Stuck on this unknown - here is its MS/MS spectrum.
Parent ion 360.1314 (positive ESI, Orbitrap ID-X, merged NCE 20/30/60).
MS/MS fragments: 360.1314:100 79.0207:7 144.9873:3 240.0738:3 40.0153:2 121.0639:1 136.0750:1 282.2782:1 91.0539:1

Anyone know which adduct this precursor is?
[M+Na]+
What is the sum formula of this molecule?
C19H19N3O3
SMILES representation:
CCC(=NNC(=O)c1c(-c2ccccc2)noc1C)c1ccc(C)o1
